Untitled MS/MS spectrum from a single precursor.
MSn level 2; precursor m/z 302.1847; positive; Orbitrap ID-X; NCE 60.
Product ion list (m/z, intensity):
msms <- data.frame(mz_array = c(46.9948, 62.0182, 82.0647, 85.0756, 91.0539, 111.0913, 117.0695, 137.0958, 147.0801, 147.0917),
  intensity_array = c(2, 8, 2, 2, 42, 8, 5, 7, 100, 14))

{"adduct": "[M+H]+", "precursor_ion": "C17H24N3O2+", "fragments": "147.0917 C9H11N2+, 147.0801 C10H11O+, 117.0695 C9H9+, 111.0913 C6H11N2+, 91.0539 C7H7+", "formula": "C17H23N3O2", "smiles": "CCCc1ccc(C(=O)N2CC(N3CCNC(=O)C3)C2)cc1"}
